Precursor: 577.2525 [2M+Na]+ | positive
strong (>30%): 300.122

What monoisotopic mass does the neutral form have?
277.1314
Provide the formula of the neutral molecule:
C15H19NO4
MS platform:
Bruker timsTOF Pro 2
CE:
40 eV
Collision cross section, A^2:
222.9
